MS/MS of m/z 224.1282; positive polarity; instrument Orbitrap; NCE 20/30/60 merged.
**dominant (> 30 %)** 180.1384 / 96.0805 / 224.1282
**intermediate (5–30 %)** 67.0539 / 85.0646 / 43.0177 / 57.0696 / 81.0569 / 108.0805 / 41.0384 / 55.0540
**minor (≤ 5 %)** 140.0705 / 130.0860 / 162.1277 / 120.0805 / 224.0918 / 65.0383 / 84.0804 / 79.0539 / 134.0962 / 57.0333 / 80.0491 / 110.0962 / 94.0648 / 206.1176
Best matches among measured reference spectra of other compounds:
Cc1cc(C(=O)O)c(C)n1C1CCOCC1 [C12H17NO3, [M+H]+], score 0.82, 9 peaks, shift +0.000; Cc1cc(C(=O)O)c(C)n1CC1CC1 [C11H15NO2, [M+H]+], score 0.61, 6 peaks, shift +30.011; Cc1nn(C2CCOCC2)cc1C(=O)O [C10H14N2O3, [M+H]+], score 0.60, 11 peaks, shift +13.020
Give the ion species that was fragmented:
[M+H]+
Uncharged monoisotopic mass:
223.1208
Which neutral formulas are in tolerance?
C12H17NO3 (+0.4 ppm), C7H18ClN5O (+4.2 ppm), C9H18FNO4 (-4.8 ppm); 5 CHNOPSFCl formulas within 5 ppm
Formula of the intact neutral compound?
C12H17NO3
Mass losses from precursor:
CO2 (carbon dioxide) to 180.1384
Present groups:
carboxylic acid
Structural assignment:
Cc1cc(C(=O)O)c(C)n1C1CCCOC1
Substance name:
2,5-dimethyl-1-(oxan-3-yl)-1H-pyrrole-3-carboxylic acid
